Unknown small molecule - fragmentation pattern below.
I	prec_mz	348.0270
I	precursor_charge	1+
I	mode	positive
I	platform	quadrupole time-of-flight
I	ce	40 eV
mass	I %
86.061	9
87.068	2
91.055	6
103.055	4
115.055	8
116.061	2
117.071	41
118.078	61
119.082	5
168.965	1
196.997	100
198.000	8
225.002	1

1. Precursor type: [M+H]+
2. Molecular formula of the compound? C13H18BrNO3S
3. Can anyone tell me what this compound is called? 4-(3-bromo-2,4,6-trimethylbenzenesulfonyl)morpholine
4. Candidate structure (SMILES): Cc1cc(C)c(S(=O)(=O)N2CCOCC2)c(C)c1Br
